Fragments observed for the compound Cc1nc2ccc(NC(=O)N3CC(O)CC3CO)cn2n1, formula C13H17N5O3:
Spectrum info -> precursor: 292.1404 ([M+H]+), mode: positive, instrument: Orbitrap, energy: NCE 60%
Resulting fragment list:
strong:
175.062 [C8H7N4O+]
medium:
106.040 134.035 137.035
weak:
107.024 [C5H3N2O+]
